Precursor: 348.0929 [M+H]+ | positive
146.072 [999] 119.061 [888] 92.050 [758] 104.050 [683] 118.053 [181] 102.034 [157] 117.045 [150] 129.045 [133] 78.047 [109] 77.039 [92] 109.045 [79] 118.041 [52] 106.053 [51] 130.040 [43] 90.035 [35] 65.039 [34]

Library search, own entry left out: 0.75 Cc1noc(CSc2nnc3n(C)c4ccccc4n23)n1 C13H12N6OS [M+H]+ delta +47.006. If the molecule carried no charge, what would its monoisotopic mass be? 347.0852. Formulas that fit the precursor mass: C15H14FN5O2S (+1.2 ppm), C14H16ClF6N (-5.5 ppm), C11H14FN5O7 (-6.1 ppm), C13H18ClN3O6 (-8.0 ppm), C19H16ClF2NO (-9.3 ppm); 83 CHNOPSFCl formulas within 10 ppm. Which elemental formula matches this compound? C15H14FN5O2S. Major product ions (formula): 130.040 C7H4N3+; 109.045 C7H6F+; 104.050 C7H6N+; 102.034 C7H4N+; 77.039 C6H5+. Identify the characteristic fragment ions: 109.045 = fluorobenzyl, 77.039 = phenyl. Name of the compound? 3-fluoro-2-methyl-N-[2-methyl-5-(1H-1,2,3,4-tetrazol-1-yl)phenyl]benzene-1-sulfonamide. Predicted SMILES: Cc1ccc(-n2cnnn2)cc1NS(=O)(=O)c1cccc(F)c1C. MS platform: Bruker timsTOF Pro 2. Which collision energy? 60 eV. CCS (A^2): 183.7.
